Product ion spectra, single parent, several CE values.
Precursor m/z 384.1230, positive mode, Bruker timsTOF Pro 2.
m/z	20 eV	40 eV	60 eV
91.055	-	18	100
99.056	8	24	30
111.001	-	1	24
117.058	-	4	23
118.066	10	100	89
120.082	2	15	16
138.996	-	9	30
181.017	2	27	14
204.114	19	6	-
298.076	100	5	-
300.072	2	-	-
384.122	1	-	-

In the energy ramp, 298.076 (C16H13ClN3O+) starts as the base peak and 91.055 (C7H7+) ends as it.
Identify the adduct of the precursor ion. [M+H]+. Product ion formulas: 298.076 C16H13ClN3O+; 181.017 C8H6ClN2O+; 120.082 C8H10N+; 118.066 C8H8N+; 117.058 C8H7N+; 111.001 C6H4Cl+; 99.056 C4H7N2O+; 91.055 C7H7+. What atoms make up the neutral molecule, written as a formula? C19H18ClN5O2. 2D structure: O=C1NCCN1Cc1ccccc1NCc1nnc(-c2cccc(Cl)c2)o1.
